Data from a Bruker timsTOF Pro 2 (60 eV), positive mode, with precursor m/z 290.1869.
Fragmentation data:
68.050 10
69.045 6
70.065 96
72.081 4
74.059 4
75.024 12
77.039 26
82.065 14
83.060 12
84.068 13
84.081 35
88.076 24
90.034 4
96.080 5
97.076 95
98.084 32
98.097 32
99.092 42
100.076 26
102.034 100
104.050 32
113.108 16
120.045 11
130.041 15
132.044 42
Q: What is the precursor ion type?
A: [M+H]+
Q: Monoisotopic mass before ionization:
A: 289.1790
Q: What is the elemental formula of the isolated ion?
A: C16H24N3O2+
Q: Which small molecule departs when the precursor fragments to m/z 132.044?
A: C8H18N2O
Q: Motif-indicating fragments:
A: 77.039 = phenyl
Q: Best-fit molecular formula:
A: C16H23N3O2
Q: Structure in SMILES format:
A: c1cc(C#N)ccc1OCCCN1CCN(CCO)CC1
Q: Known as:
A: 4-{3-[4-(2-hydroxyethyl)piperazin-1-yl]propoxy}benzonitrile
